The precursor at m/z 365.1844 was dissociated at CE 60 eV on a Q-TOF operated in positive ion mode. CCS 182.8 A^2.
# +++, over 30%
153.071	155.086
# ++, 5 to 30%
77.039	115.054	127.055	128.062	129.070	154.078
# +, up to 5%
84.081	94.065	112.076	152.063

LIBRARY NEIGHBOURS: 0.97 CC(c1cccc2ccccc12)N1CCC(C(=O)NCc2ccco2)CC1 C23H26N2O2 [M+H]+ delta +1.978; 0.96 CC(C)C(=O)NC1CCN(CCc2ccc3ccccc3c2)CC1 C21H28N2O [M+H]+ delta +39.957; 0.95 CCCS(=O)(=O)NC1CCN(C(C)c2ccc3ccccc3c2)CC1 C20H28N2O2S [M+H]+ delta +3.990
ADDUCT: [M+H]+
FORMULA: C20H23F3N2O
FRAGMENTS: 154.078 C12H10+; 129.070 C10H9+; 128.062 C10H8+; 84.081 C5H10N+; 77.039 C6H5+
SMILES: CC(c1cccc2ccccc12)N1CCC(C(=O)NCC(F)(F)F)CC1
NAME: 1-[1-(naphthalen-1-yl)ethyl]-N-(2,2,2-trifluoroethyl)piperidine-4-carboxamide
